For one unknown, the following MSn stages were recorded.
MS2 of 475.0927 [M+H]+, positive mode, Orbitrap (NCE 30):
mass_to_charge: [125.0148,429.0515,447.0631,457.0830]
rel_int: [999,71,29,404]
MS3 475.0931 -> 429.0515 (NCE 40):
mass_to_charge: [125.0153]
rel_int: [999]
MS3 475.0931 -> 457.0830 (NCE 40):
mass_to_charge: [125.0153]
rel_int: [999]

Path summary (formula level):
C22H21Cl2N4O4+ -(C2H6O)-> C20H15Cl2N4O3+
C22H21Cl2N4O4+ -(H2O)-> C22H19Cl2N4O3+
1. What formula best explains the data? C22H20Cl2N4O4
2. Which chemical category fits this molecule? Purines and purine derivatives
3. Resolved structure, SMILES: c1(Oc2cccc(Cl)c2)nc2c(c(=O)n(CCCO)c(=O)n2C)n1Cc1ccc(Cl)cc1
